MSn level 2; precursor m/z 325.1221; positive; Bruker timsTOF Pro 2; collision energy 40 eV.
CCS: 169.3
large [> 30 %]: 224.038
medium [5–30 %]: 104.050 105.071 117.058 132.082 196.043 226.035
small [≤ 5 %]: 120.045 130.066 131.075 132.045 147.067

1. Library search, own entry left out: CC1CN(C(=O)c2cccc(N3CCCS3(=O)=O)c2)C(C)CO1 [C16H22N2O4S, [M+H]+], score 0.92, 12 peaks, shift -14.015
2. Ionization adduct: [M+H]+
3. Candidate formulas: C15H17F5O2 (-0.1 ppm), C15H20N2O4S (+1.4 ppm), C13H25O5PS (-3.7 ppm), C17H21ClO4 (+6.1 ppm), C10H18F2N6O2S (-9.8 ppm); 59 CHNOPSFCl formulas within 10 ppm
4. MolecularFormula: C15H20N2O4S
5. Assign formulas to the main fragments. 224.038 C10H10NO3S+, 196.043 C9H10NO2S+, 104.050 C7H6N+
6. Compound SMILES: O=C(c1cccc(N2CCCS2(=O)=O)c1)N1CCCC(O)C1
